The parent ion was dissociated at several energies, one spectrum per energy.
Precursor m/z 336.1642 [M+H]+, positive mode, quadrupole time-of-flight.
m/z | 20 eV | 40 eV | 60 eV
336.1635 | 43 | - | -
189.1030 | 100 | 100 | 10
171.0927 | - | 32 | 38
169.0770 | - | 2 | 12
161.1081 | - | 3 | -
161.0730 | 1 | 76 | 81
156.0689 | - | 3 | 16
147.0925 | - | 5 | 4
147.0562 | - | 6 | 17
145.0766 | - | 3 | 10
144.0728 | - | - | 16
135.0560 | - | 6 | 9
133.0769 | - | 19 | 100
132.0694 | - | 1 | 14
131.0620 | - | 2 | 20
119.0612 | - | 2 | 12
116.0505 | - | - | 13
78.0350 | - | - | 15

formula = C16H19F2N5O
smiles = O=C(Nc1cnn(CC(F)F)c1)c1cccnc1N1CCCCC1
name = N-[1-(2,2-difluoroethyl)-1H-pyrazol-4-yl]-2-(piperidin-1-yl)pyridine-3-carboxamide
